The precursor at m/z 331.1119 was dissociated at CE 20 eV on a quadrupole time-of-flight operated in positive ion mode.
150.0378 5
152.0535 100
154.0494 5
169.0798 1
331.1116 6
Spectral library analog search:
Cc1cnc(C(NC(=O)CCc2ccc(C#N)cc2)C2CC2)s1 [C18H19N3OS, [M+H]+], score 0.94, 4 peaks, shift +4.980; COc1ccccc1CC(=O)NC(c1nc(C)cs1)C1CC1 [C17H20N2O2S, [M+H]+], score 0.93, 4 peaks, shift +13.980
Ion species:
[M+H]+
Suggest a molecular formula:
C17H18N2O3S
What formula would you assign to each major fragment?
152.0535 C8H10NS+; 150.0378 C8H8NS+
Substructure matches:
carboxylic acid; amide; benzene ring; thiazole
Structure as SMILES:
Cc1cnc(C(NC(=O)Cc2ccc(C(=O)O)cc2)C2CC2)s1
